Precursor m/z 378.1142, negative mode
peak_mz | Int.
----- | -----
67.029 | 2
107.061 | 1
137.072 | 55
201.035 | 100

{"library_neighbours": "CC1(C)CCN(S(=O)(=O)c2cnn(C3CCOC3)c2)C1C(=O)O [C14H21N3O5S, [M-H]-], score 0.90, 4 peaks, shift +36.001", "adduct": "[M-H]-", "formula": "C17H21N3O5S", "fragments": "137.072 C7H9N2O-", "rdbe": "9", "smiles": "CC(C)(C(=O)O)c1ccc(NS(=O)(=O)c2cnn(C3CCOC3)c2)cc1", "instrument": "Bruker timsTOF Pro 2", "collision_energy": "20/40/60 eV combined", "ccs": "256.3"}
